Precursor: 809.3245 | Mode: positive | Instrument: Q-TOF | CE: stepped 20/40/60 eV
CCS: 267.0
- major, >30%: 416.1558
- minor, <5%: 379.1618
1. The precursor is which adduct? [2M+Na]+
2. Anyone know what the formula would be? C20H22F3N3O2
